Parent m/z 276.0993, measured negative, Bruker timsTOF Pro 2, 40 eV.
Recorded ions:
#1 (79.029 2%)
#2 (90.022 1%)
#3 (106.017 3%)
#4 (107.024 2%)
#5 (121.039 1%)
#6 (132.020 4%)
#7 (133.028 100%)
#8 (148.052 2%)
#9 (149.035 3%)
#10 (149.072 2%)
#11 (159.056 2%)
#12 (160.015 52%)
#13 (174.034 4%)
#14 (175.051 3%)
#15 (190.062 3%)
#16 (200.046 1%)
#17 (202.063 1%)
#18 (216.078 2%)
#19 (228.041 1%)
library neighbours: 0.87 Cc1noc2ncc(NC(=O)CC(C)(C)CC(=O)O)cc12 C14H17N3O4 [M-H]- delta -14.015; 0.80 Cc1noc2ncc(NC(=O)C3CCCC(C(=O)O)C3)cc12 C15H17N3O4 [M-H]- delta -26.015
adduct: [M-H]-
neutral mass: 277.1063
formula: C13H15N3O4
smiles: O=C(CC(C)CC(=O)O)Nc1cnc2onc(C)c2c1
